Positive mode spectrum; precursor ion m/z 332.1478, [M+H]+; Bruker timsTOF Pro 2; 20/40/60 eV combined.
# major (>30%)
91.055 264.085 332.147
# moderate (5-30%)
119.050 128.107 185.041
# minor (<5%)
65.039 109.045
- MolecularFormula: C16H20F3NO3
- Putative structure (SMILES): OCC(NC1COC2(CCC2)C1)c1ccccc1OC(F)(F)F
